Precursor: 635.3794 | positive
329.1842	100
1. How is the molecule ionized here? [2M+Na]+
2. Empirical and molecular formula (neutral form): C17H26N2O3
3. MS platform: Bruker timsTOF Pro 2
4. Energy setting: 20/40/60 eV combined
5. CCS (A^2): 251.0
